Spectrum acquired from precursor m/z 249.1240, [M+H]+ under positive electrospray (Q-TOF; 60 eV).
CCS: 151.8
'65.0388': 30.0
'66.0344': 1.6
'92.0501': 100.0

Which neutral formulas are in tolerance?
C13H16N2O3 (+2.5 ppm), C11H18F2N2S (+3.4 ppm), C11H21O4P (-4.1 ppm), C7H17N6O2P (+6.7 ppm), C13H19ClF2 (+9.6 ppm); 11 CHNOPSFCl formulas within 10 ppm
Molecular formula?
C13H16N2O3
How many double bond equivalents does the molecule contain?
7
Translate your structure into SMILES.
Cc1cccc(C(=O)N2CCCC(C(=O)O)C2)n1
